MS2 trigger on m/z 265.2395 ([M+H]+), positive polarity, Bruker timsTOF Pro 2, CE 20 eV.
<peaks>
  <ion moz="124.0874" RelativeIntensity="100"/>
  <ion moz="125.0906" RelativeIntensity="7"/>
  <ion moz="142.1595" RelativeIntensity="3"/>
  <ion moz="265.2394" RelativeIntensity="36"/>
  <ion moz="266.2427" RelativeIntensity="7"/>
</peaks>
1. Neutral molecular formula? C15H28N4
2. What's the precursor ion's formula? C15H29N4+
3. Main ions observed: 142.1595 C9H20N+; 124.0874 C6H10N3+
4. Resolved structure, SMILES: CC(C)C(CNCCc1nnc2n1CCC2)C(C)C
5. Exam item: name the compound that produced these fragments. [3-methyl-2-(propan-2-yl)butyl](2-{5H,6H,7H-pyrrolo[2,1-c][1,2,4]triazol-3-yl}ethyl)amine
